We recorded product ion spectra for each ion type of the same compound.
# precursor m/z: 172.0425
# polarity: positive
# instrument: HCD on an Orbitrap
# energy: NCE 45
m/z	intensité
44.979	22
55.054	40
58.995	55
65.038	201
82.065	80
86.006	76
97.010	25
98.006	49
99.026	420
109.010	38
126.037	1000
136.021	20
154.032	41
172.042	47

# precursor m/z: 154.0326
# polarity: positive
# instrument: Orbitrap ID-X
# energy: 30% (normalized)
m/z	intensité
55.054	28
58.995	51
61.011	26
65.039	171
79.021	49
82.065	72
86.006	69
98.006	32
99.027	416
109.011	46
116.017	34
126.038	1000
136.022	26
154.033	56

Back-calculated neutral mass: 171.0352 from 172.0425 as [M+H]+; 171.0359 from 154.0326 as [M+H-H2O]+.
1. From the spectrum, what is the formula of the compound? C7H9NO2S
2. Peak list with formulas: from the [M+H-H2O]+ precursor, 126.038 C6H8NS+, 116.017 C4H6NOS+, 109.011 C6H5S+, 98.006 C4H4NS+, 86.006 C3H4NS+
3. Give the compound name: 5-Isopropylthiazole-4-carboxylic acid
4. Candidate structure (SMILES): CC(C)c1scnc1C(=O)O
